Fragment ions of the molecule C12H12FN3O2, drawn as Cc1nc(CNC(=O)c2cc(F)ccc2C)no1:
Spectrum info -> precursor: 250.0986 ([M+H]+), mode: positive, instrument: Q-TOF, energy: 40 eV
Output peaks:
dominant (> 30 %): m/z 109.045 [C7H6F+] / 137.040 [C8H6FO+]
intermediate (5–30 %): m/z 83.030
